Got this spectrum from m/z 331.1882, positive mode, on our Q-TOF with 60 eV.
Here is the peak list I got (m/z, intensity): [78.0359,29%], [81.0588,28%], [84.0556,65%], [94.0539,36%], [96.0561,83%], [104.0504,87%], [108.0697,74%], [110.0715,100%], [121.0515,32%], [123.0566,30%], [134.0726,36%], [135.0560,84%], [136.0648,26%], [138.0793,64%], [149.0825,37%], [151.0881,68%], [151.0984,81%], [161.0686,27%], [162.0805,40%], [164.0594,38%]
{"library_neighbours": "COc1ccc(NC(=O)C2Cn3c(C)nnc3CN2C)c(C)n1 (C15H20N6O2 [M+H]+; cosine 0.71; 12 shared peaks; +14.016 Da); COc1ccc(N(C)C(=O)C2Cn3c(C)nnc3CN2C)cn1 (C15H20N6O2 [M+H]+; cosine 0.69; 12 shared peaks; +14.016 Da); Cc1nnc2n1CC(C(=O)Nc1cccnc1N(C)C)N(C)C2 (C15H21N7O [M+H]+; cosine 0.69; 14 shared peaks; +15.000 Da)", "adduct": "[M+H]+", "formula": "C16H22N6O2", "smiles": "CCc1nc(OC)ccc1NC(=O)C1Cn2c(C)nnc2CN1C"}
